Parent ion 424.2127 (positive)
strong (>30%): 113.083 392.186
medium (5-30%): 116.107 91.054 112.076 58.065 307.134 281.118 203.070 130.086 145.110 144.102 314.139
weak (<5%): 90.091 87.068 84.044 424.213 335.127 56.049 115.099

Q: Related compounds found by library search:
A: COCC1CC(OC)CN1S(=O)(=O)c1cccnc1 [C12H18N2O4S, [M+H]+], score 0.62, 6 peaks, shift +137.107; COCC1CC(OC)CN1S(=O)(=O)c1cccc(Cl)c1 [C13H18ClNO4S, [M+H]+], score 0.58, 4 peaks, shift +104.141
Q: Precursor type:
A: [M+H]+
Q: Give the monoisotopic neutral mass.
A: 423.2046
Q: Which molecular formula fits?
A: C25H29NO5
Q: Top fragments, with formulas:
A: 392.186 C24H26NO4+; 307.134 C20H19O3+; 281.118 C18H17O3+; 116.107 C6H14NO+; 113.083 C6H11NO+; 112.076 C6H10NO+; 91.054 C7H7+; 58.065 C3H8N+
Q: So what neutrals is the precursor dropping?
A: CH4O (methanol) to 392.186
Q: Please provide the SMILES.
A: COCCCNC(=O)C(C)Oc1cc(C)cc2oc(=O)c(Cc3ccccc3)c(C)c12
Q: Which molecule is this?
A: 2-[(3-benzyl-4,7-dimethyl-2-oxo-2H-chromen-5-yl)oxy]-N-(3-methoxypropyl)propanamide
Q: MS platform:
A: Orbitrap ID-X
Q: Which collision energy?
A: NCE 30%
